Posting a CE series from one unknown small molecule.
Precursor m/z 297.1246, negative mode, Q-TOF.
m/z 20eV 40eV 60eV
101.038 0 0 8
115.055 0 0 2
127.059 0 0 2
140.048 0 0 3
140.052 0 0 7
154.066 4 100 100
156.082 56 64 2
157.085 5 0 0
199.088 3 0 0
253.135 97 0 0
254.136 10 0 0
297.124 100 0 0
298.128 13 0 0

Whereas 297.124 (C17H17N2O3-) is the most intense fragment under gentle conditions, 154.066 (C11H8N-) prevails under harsh ones.
{"adduct": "[M-H]-", "fragments": "253.135 C16H17N2O-; 156.082 C11H10N-; 154.066 C11H8N-", "formula": "C17H18N2O3", "smiles": "Cn1c(C(=O)N2CCC(C(=O)O)C2)ccc1-c1ccccc1"}
